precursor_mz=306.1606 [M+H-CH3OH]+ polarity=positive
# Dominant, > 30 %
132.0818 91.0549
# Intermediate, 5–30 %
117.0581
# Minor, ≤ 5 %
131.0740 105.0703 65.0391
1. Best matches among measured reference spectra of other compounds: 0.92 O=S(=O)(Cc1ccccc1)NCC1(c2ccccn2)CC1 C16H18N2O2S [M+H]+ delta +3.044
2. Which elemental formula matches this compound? C20H23N3O2
3. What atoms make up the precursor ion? C19H20N3O+
4. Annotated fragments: 132.0818 C9H10N+, 117.0581 C8H7N+, 105.0703 C8H9+, 91.0549 C7H7+
5. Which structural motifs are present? methoxy, aniline nitrogen, benzene ring
6. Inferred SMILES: o1c(-c2ccc(C)c(C)c2)nnc1C(C)Nc1ccccc1COC
7. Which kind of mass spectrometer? Bruker timsTOF Pro 2
8. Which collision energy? 40 eV
9. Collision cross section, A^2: 175.7
